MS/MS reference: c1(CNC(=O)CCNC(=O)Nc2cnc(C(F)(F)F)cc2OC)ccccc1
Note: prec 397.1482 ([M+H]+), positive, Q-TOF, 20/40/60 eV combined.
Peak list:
91.055(74%), 173.054(15%), 179.119(38%), 193.059(77%), 199.032(42%), 205.098(25%), 219.038(100%), 290.075(10%)
